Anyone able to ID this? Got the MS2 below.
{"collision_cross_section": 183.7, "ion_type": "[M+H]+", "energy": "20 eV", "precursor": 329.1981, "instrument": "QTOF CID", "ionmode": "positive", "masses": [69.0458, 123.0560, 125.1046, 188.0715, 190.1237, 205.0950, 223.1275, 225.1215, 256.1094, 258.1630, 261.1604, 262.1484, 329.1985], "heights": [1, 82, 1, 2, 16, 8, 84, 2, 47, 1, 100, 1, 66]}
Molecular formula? C18H24N4O2
Best-matching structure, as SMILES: c1(CNC(=O)CCn2cccn2)ccc(C(=O)NC(C)CC)cc1
